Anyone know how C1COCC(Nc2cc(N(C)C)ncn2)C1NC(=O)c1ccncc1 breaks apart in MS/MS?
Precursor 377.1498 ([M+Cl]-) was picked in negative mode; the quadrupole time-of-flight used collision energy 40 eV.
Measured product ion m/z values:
-----
262.132:100 C12H16N5O2-,
341.172:97 C17H21N6O2-,
137.083:29 C6H9N4-,
173.072:8 C10H9N2O-,
78.035:6 C5H4N-,
323.165:4 C17H19N6O-,
147.057:3 C8H7N2O-
-----
